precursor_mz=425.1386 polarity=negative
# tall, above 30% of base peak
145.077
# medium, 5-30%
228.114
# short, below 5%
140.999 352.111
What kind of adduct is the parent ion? [M-H]-. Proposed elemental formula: C22H23ClN4O3. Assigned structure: N(c1cc(C)cc(C)c1)c1nc(C)cc(=O)n1CC(=O)Nc1ccc(OC)c(Cl)c1. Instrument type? Orbitrap ID-X. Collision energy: NCE 60%.
